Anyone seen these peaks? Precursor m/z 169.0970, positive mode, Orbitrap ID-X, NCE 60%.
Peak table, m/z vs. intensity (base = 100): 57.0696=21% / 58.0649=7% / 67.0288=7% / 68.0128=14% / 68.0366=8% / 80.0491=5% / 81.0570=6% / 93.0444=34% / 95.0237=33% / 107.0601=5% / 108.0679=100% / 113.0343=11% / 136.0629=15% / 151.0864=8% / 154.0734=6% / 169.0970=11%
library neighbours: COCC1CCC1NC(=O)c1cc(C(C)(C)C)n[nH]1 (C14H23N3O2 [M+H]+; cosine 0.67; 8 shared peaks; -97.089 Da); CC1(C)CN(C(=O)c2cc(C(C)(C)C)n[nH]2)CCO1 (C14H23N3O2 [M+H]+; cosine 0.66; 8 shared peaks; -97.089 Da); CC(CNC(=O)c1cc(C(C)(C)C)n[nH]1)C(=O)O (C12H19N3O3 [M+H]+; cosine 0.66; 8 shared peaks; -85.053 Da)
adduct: [M+H]+
neutral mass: 168.0899
candidate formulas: C8H12N2O2 (-0.9 ppm)
formula: C8H12N2O2
fragments: 108.0679 C6H8N2+; 95.0237 C4H3N2O+; 93.0444 C5H5N2+
smiles: CC(C)(C)c1[nH]cnc1C(=O)O
